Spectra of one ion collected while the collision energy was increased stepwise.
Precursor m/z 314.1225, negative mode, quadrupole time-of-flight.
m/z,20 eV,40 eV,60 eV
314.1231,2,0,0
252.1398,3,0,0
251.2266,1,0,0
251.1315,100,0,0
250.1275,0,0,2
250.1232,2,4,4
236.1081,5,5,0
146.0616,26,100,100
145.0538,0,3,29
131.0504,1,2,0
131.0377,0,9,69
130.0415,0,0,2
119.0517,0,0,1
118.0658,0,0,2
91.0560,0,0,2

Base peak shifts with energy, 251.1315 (C17H17NO-) first, then 146.0616 (C9H8NO-) at the top of the ramp.
Q: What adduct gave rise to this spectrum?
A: [M-H]-
Q: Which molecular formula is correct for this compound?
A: C18H21NO2S
Q: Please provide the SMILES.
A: Cc1ccc(CC(=O)Nc2cccc(CS(C)=O)c2C)cc1
